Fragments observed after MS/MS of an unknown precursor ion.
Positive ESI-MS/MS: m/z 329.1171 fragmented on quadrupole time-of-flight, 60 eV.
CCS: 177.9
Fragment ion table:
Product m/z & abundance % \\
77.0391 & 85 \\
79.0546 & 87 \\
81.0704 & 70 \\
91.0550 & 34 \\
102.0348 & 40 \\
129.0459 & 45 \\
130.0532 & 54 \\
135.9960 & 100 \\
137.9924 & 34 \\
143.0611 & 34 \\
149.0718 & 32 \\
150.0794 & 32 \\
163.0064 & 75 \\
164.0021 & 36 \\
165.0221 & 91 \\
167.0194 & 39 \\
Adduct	[M+H]+
Formula	C17H17ClN4O
Smiles	c1(N2CCC3(CC2)CC3c2nnc(C)o2)ccc(C#N)c(Cl)c1
